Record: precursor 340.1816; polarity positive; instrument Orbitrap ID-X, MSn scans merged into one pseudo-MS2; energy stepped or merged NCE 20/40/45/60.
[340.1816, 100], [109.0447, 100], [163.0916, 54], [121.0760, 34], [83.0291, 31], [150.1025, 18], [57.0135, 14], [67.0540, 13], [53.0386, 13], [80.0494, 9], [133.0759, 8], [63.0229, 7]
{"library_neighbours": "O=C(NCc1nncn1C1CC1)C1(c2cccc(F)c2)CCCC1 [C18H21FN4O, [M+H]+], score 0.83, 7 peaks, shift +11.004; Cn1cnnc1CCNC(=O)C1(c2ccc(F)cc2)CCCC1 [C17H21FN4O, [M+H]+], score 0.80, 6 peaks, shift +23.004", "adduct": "[M+H]+", "neutral_mass": "339.1747", "candidate_formulas": "C20H22FN3O (-1.1 ppm), C11H25N5O7 (-3.2 ppm), C13H19F2N9 (+3.5 ppm); 16 CHNOPSFCl formulas within 5 ppm", "formula": "C20H22FN3O", "smiles": "Cc1ncc2c(n1)CCN(C(=O)C1(c3cccc(F)c3)CCCC1)C2"}
